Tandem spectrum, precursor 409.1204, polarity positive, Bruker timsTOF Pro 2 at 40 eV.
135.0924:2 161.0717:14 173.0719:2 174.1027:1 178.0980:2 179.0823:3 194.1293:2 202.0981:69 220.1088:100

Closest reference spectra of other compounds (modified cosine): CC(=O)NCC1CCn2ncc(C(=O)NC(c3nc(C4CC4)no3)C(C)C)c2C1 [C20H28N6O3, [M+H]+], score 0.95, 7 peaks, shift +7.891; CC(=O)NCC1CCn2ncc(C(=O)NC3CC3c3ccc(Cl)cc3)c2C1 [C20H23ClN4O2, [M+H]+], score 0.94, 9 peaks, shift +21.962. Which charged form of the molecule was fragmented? [M+H]+. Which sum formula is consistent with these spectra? C19H22Cl2N4O2. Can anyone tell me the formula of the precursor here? C19H23Cl2N4O2+. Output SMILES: c1(Cl)cc(Cl)ccc1CCNC(=O)c1cnn2c1CC(CNC(C)=O)CC2.
